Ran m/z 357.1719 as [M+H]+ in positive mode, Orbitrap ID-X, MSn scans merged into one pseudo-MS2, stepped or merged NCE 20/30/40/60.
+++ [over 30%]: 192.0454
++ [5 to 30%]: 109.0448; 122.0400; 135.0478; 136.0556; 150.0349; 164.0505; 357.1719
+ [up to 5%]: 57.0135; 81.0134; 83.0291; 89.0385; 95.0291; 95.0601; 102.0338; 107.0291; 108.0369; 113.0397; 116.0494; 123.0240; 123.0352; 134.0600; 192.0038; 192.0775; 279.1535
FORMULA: C19H21FN4O2
SMILES: Cn1nccc1C1CCCN(C(=O)c2cc3c(cc2F)NC(=O)CC3)C1
